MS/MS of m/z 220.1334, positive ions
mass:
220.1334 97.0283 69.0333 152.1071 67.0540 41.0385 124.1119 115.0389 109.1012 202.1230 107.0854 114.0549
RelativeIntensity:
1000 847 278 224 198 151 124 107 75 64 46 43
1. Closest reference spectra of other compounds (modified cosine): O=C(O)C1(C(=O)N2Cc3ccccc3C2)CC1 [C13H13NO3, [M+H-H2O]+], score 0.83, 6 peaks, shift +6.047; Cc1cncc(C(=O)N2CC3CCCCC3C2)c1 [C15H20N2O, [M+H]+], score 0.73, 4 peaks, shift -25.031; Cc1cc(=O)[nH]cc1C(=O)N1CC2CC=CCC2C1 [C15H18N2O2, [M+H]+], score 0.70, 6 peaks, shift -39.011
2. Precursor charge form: [M+H-H2O]+
3. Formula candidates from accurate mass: C13H19NO3 (+0.8 ppm), C6H19N7OS (-2.1 ppm), C10H20FNO4 (-4.0 ppm), C8H20ClN5O (+4.4 ppm); 5 CHNOPSFCl formulas within 5 ppm
4. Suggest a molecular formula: C13H19NO3
5. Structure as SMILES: O=C(O)C1(C(=O)N2CC3CCCCC3C2)CC1
6. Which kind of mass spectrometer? Orbitrap ID-X, MSn scans merged into one pseudo-MS2
7. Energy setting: NCE 20/30/40/60 merged
